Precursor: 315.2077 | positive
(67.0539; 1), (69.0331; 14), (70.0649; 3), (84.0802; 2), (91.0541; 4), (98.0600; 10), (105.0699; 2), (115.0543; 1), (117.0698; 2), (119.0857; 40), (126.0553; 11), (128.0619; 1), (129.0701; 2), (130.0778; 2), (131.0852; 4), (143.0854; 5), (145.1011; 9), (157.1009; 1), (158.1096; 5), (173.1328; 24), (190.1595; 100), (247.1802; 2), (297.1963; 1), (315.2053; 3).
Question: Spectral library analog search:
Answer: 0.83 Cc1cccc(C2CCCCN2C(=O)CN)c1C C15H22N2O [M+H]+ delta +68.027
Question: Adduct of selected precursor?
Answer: [M+H]+
Question: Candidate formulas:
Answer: C14H29F3N2S (+0.2 ppm), C17H31O3P (-2.1 ppm), C19H26N2O2 (+3.2 ppm), C9H24F2N8O2 (+4.4 ppm), C12H23FN8O (+8.1 ppm); 19 CHNOPSFCl formulas within 10 ppm
Question: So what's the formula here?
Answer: C19H26N2O2
Question: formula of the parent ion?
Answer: C19H27N2O2+
Question: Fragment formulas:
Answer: 190.1595 C13H20N+; 173.1328 C13H17+; 119.0857 C9H11+
Question: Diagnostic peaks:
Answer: 91.0541 = benzyl/tropylium
Question: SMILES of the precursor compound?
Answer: C1(c2cccc(C)c2C)CCCCN1C(=O)CNC(=O)C1CC1
Question: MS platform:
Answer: Bruker timsTOF Pro 2
Question: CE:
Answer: 20/40/60 eV combined
Question: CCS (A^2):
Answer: 175.3
